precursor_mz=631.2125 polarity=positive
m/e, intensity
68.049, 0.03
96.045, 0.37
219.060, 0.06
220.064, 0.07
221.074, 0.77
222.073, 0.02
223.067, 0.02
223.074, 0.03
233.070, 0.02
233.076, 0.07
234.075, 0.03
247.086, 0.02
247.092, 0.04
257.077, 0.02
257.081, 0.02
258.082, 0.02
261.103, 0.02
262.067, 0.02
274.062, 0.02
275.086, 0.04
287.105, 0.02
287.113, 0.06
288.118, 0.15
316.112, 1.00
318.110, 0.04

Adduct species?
[2M+H]+
Neutral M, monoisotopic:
315.1041
Chemical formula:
C16H17N3O2S
Which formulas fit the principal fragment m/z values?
316.112 C16H18N3O2S+, 233.076 C12H13N2OS+, 221.074 C11H13N2OS+, 219.060 C11H11N2OS+, 96.045 C5H6NO+
RDB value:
10
Substructure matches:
thiophene; pyrimidine
Report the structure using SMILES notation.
Cc1cc(Cn2cnc3sc4c(c3c2=O)CCC(C)C4)on1
MS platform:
Bruker timsTOF Pro 2
Collision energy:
60 eV
Collision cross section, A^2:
247.6
